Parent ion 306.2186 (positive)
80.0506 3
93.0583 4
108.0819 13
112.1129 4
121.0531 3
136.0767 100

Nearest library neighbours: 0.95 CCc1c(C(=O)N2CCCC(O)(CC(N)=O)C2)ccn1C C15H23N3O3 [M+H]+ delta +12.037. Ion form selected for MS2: [M+H]+. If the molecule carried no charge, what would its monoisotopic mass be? 305.2103. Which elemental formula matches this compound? C17H27N3O2. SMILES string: c1(C(=O)NC(CC(N)=O)C2CCCCC2)cc[nH]c1C(C)C. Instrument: Bruker timsTOF Pro 2. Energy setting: 40 eV. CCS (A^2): 179.3.
